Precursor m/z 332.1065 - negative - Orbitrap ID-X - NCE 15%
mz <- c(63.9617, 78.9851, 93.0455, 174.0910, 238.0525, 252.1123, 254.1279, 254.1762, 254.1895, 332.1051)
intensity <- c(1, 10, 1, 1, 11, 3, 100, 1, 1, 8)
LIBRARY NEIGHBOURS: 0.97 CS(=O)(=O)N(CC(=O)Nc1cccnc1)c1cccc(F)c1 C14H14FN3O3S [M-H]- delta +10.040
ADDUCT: [M-H]-
FORMULA: C16H19N3O3S
FRAGMENTS: 254.1279 C15H16N3O-, 78.9851 CH3O2S-
SMILES: c1(NC(=O)CN(c2cc(C)ccc2C)S(C)(=O)=O)cccnc1
